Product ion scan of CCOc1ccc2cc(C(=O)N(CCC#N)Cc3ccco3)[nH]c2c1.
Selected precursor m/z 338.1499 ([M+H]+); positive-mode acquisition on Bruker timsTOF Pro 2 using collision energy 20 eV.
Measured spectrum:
intense (>30%): [81.034 [C5H5O+]	188.071 [C11H10NO2+]]
moderate (5-30%): [174.092	242.118	270.125 [C15H16N3O2+]	338.150 [C19H20N3O3+]]
faint (<5%): [257.116]
Ion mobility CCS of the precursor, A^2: 182.1
